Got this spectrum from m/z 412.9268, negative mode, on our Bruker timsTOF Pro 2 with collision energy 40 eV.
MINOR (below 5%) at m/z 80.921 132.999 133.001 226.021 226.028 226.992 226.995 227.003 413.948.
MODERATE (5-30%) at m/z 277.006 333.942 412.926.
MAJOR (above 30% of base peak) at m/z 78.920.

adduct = [M-H]-
formula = C14H11BrN2O4S2
fragments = 333.942 C13H7BrN2O2S-, 132.999 C7H3NS-, 78.920 Br-
name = 5-bromo-N-(6-methanesulfonyl-1,3-benzothiazol-2-yl)-3-methylfuran-2-carboxamide
smiles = Cc1cc(Br)oc1C(=O)Nc1nc2ccc(S(C)(=O)=O)cc2s1
